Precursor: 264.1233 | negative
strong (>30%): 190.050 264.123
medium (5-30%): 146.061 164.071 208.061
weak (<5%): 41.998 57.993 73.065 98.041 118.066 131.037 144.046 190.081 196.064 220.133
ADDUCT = [M-H]-
NEUTRAL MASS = 265.1314
FORMULA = C14H19NO4
PRECURSOR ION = C14H18NO4-
SMILES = CC(NC(=O)OC(C)(C)C)c1cccc(C(=O)O)c1
NAME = (S)-3-(1-TERT-BUTOXYCARBONYLAMINO-ETHYL)-BENZOIC ACID
INSTRUMENT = Orbitrap ID-X
COLLISION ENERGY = NCE 20
